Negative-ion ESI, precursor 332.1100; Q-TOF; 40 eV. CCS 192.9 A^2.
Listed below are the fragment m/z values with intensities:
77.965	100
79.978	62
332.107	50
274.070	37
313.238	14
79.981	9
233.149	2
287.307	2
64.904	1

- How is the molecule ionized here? [M-H]-
- Molecular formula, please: C13H23N3O3S2
- Name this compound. 2-(4-tert-butyl-3-hydroxypiperidin-1-yl)-4-methyl-1,3-thiazole-5-sulfonamide
- Top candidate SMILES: Cc1nc(N2CCC(C(C)(C)C)C(O)C2)sc1S(N)(=O)=O
